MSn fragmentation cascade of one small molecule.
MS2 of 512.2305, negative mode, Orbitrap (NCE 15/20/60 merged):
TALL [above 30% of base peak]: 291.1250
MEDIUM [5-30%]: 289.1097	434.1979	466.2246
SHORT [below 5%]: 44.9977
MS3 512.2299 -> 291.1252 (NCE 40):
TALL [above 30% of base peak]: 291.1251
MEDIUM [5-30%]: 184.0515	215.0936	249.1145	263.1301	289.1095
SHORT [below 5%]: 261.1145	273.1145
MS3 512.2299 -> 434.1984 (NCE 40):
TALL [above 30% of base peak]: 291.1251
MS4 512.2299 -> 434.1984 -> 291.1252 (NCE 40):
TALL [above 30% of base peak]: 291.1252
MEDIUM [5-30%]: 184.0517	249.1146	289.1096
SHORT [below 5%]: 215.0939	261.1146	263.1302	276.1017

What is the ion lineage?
C29H30N5O4- -(C12H15NO3)-> C17H15N4O-
C29H30N5O4- -(C2H6O3)-> C27H24N5O- -(C10H9N)-> C17H15N4O-
Question: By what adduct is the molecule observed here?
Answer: [M+HCOO]-
Question: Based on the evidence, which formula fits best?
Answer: C28H29N5O2
Question: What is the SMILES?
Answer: COc1nc2c(c(C)nn2-c2ccccc2)c(C)c1CCC(=O)NCCc1c[nH]c2ccccc12
Question: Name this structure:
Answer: N-[2-(1H-INDOL-3-YL)ETHYL]-3-{6-METHOXY-3,4-DIMETHYL-1-PHENYL-1H-PYRAZOLO[3,4-B]PYRIDIN-5-YL}PROPANAMIDE
